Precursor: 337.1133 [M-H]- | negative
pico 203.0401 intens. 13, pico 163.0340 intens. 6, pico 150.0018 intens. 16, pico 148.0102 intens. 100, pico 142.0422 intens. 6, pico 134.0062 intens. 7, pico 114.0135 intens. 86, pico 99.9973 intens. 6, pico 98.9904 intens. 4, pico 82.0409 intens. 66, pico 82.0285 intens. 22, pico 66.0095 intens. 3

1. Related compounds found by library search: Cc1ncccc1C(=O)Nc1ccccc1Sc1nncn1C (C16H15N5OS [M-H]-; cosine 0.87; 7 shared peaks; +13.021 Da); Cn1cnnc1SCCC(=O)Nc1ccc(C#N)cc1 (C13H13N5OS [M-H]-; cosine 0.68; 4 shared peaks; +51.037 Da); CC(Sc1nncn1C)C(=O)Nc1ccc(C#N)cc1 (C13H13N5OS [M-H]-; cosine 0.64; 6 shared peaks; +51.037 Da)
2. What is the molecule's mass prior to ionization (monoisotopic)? 338.1201
3. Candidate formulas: C18H18N4OS (+1.3 ppm), C10H14N10O4 (+1.9 ppm), C7H21ClF2N8OS (-2.9 ppm), C11H22ClF3N2O4 (-4.3 ppm); 71 CHNOPSFCl formulas within 10 ppm
4. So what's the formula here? C18H18N4OS
5. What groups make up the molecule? amide, benzene ring
6. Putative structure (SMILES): Cc1cc(C)cc(C(=O)Nc2ccccc2Sc2nncn2C)c1
7. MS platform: Bruker timsTOF Pro 2
8. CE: 60 eV
9. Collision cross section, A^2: 184.3
